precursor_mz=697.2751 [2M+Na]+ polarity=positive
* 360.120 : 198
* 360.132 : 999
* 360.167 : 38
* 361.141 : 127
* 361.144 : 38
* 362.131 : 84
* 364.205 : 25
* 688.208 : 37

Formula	C19H19N3O3
Instrument	Bruker timsTOF Pro 2
Collision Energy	20 eV
Ccs	206.9
